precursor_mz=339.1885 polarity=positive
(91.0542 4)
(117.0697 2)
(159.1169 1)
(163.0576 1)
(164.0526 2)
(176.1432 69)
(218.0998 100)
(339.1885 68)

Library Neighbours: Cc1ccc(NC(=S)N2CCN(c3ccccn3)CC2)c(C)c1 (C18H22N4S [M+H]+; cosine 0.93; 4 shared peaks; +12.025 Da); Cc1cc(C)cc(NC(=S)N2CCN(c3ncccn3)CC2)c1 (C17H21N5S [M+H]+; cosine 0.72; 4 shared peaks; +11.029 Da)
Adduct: [M+H]+
Candidate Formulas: C19H28FO2P (+0.4 ppm), C21H26N2S (-1.3 ppm), C10H23FN8O4 (-4.2 ppm); 16 CHNOPSFCl formulas within 5 ppm
Formula: C21H26N2S
Groups: aniline nitrogen, benzene ring, piperidine
Name: 4-benzyl-N-(3,5-dimethylphenyl)piperidine-1-carbothioamide
Smiles: Cc1cc(C)cc(NC(=S)N2CCC(Cc3ccccc3)CC2)c1
Instrument: Orbitrap ID-X
Collision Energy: NCE 20
